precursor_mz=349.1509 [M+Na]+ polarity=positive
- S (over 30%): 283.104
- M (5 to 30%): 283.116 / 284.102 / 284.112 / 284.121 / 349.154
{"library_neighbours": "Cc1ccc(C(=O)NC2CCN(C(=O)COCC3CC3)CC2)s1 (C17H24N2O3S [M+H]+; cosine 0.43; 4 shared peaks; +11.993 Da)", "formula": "C19H22N2O3", "precursor_ion": "C19H22N2NaO3+", "fragments": "284.112 C14H17N2NaO3+; 283.104 C14H16N2NaO3+", "smiles": "C1C2C=CC1C(C(=O)Nc1ccc(OC)cc1C(=O)NC1CC1)C2", "instrument": "Bruker timsTOF Pro 2", "collision_energy": "20 eV", "ccs": "187.0"}
